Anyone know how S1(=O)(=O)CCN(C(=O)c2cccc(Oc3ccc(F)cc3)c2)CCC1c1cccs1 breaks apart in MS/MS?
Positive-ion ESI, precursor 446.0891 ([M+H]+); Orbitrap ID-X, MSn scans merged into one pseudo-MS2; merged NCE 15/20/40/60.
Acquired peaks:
x=123.0260 y=100 C7H7S+
x=79.0541 y=59 C6H7+
x=44.9793 y=30 CHS+
x=77.0384 y=29 C6H5+
x=104.0161 y=21 C3H6NOS+
x=95.0490 y=19 C6H7O+
x=42.0338 y=11 C2H4N+
